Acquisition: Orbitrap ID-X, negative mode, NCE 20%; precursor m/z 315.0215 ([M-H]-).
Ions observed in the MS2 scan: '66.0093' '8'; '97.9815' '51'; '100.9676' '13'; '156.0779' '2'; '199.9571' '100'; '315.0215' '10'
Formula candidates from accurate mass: C9H15F2N2O2PS2 (+2.3 ppm), C10H15ClFO6P (+2.8 ppm), C10H12N4O4S2 (-3.9 ppm), C8H11F3N4O2S2 (+3.9 ppm), C9H11ClF2N2O6 (+4.4 ppm); 44 CHNOPSFCl formulas within 5 ppm. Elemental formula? C8H11F3N4O2S2. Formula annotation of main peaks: 199.9571 C3HF3N3S2-, 100.9676 CF3S-, 97.9815 C2N3S-. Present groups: alcohol; urea; thioether; trifluoromethyl. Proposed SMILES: CC(CO)CNC(=O)Nc1nnc(SC(F)(F)F)s1.
